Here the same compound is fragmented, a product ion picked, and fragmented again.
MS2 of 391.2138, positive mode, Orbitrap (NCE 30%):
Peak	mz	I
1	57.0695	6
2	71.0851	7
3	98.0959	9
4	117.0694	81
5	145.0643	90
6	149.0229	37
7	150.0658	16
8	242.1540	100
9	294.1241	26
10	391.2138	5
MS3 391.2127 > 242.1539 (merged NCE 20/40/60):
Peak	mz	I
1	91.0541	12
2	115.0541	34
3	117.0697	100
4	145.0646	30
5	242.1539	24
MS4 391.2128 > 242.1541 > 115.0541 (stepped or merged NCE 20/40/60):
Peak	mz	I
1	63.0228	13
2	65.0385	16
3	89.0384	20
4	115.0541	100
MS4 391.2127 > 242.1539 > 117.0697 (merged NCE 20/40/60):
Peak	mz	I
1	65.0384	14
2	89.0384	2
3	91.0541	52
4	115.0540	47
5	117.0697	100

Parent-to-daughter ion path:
C23H27N4O2+ -(C7H7N3O)-> C16H20NO+ -(C7H13NO)-> C9H7+
C23H27N4O2+ -(C7H7N3O)-> C16H20NO+ -(C7H11NO)-> C9H9+
Which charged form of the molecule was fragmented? [M+H]+
Deduce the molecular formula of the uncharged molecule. C23H26N4O2
Canonical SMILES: Cc1cn2nc(OCC3CCN(C(=O)C4(c5ccccc5)CC4)CC3)ccc2n1
